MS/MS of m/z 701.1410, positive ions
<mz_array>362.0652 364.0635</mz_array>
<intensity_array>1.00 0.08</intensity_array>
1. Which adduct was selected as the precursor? [2M+Na]+
2. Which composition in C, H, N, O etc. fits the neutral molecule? C13H16F3NO4S
3. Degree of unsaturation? 5
4. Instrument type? Bruker timsTOF Pro 2
5. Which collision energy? 20 eV
6. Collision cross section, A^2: 240.1
